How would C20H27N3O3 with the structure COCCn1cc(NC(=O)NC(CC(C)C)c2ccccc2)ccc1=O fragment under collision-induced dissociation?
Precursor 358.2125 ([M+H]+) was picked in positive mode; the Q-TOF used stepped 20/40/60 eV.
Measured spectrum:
Product m/z: 91.0544; 105.0701; 119.0243; 120.0556; 135.0559; 137.0713; 159.0610; 163.0507; 195.0769; 212.1034; 215.0509; 358.2127
rel. int.: 28; 10; 17; 9; 8; 14; 12; 100; 25; 7; 25; 81
annotation: C7H7+; C8H9+; C6H3N2O+; C6H6N3+; C7H7N2O+; C7H9N2O+; -; C8H7N2O2+; C9H11N2O3+; C9H14N3O3+; -; C20H28N3O3+
CCS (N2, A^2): 195.3
